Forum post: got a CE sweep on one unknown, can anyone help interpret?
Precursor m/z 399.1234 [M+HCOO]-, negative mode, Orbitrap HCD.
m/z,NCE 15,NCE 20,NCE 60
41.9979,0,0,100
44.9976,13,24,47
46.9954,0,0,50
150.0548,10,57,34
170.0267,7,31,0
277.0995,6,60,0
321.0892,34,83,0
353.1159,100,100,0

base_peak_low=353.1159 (C16H21N2O5S-); base_peak_high=41.9979 (CNO-)
So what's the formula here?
C16H22N2O5S
Proposed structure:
COC(=O)C(CCSC)NC(=O)CNC(=O)c1ccc(OC)cc1
